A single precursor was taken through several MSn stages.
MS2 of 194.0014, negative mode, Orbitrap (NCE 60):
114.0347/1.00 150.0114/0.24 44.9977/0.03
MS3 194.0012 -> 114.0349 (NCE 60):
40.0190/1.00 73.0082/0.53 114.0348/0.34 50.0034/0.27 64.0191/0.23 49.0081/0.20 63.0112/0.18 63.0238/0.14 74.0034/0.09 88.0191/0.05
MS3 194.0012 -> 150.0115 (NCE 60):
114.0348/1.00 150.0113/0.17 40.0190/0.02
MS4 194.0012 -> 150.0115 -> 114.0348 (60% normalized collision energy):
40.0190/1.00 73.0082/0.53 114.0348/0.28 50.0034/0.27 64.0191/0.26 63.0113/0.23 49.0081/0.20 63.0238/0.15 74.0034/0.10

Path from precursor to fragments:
C9H5ClNO2- -(CHClO2)-> C8H4N-
C9H5ClNO2- -(CO2)-> C8H5ClN- -(ClH)-> C8H4N-
1. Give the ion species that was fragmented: [M-H]-
2. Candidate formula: C9H6ClNO2
3. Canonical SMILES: O=C(O)c1cc2cc(Cl)ccc2[nH]1
4. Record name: 5-Chloroindole-2-carboxylic acid
